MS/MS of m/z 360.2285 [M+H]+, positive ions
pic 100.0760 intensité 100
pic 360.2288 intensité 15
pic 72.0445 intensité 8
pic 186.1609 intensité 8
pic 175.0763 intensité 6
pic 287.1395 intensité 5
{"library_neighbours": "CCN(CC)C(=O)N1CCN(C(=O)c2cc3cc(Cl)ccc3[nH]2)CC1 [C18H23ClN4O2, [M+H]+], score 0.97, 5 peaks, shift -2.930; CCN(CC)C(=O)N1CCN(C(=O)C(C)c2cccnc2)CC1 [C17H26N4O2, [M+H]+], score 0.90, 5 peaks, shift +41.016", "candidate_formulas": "C20H29N3O3 (+0.9 ppm), C18H31F2N3S (+1.5 ppm), C10H27F2N9O3 (+2.0 ppm); 28 CHNOPSFCl formulas within 10 ppm", "formula": "C20H29N3O3", "precursor_ion": "C20H30N3O3+", "rdbe": "8", "groups": "amide; methoxy; urea; benzene ring; piperazine", "smiles": "C(=O)(N(CC)CC)N1CCN(C(=O)C2CC2c2cccc(OC)c2)CC1", "instrument": "Bruker timsTOF Pro 2", "collision_energy": "20 eV", "ccs": "182.3"}
